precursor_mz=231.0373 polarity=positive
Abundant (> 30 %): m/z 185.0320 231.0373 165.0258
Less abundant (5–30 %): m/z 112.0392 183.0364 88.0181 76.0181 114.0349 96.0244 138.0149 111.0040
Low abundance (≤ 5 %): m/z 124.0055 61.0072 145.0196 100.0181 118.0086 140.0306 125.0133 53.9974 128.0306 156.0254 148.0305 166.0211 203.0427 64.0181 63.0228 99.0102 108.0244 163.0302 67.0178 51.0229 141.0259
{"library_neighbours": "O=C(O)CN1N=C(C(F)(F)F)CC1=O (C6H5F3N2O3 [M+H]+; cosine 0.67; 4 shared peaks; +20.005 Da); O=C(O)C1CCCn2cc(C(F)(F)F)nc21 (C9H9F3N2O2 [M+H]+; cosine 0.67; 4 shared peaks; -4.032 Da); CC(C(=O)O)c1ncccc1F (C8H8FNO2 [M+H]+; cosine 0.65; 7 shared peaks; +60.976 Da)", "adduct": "[M+H]+", "formula": "C9H5F3N2O2", "precursor_ion": "C9H6F3N2O2+", "neutral_losses": "CH2O2 (formic acid (or H2O + CO)) to 185.0320", "smiles": "O=C(O)c1cccn2cc(C(F)(F)F)nc12", "name": "2-(Trifluoromethyl)imidazo[1,2-a]pyridine-8-carboxylic acid", "instrument": "Orbitrap ID-X, MSn scans merged into one pseudo-MS2", "collision_energy": "merged NCE 20/40/60"}
